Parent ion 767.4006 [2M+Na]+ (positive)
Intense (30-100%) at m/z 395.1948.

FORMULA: C21H28N2O4
FRAGMENTS: 395.1948 C21H28N2NaO4+
INSTRUMENT: Bruker timsTOF Pro 2
COLLISION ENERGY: 20/40/60 eV combined
CCS: 253.1
